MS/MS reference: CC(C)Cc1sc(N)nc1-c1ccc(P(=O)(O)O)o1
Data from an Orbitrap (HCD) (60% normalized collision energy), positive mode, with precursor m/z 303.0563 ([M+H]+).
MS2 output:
92.049	19
120.044	11
134.096	8
147.068	8
150.025	37	C7H6N2S+
151.032	100	C7H7N2S+
152.016	15
167.027	16	C7H7N2OS+
178.020	7	C8H6N2OS+
179.027	62	C8H7N2OS+
193.080	18	C10H13N2S+
195.022	39
214.980	12
215.004	9	C7H8N2O2PS+
241.991	38	C8H7N2O3PS+
285.046	31	C11H14N2O3PS+
